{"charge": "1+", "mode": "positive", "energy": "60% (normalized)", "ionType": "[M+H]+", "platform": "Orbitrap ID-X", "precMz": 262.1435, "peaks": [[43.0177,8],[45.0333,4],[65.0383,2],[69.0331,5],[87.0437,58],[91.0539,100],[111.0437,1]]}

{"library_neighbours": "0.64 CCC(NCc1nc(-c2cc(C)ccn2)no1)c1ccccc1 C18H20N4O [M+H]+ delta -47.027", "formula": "C15H19NO3", "smiles": "CC1(C2(C(=O)NCc3ccccc3)CC2)OCCO1"}
